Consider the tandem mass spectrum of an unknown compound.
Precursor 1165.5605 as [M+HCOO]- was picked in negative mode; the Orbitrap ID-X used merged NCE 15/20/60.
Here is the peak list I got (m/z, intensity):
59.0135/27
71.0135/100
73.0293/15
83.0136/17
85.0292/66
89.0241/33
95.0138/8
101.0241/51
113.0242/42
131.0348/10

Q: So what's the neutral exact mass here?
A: 1120.5666
Q: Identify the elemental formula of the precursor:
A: C55H89O26-
Q: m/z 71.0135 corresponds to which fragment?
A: C3H3O2-
Q: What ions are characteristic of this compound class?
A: 113.0242 = hexuronic-acid or hexose ring fragment, 59.0135 = acetate or sugar cross-ring ion
Q: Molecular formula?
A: C54H88O24
Q: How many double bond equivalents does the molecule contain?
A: 11
Q: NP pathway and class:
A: Terpenoids / Triterpenoids / Oleanane triterpenoids
Q: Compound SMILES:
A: CC(=O)OC1CC(C)(C)CC2C13COC21CCC2C4(C)CCC(OC5OCC(OC6OC(CO)C(O)C(O)C6OC6OCC(O)C(O)C6O)C(O)C5OC5OC(CO)C(O)C(O)C5O)C(C)(CO)C4CCC2(C)C1(C)CC3O
